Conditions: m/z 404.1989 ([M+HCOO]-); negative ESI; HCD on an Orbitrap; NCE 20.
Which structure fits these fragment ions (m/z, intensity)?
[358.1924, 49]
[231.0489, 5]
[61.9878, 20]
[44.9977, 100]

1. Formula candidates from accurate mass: C20H26FN3O2 (-0.6 ppm), C21H30NO2P (-2.0 ppm), C15H29F4N3S (-3.2 ppm), C14H32Cl2FN5 (-3.3 ppm), C13H23F2N9O (+3.7 ppm); 18 CHNOPSFCl formulas within 5 ppm
2. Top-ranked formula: C20H26FN3O2
3. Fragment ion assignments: 358.1924 C20H25FN3O2-
4. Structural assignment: Cc1n[nH]c(C)c1CCC(=O)N1CCC(CO)(Cc2ccc(F)cc2)C1
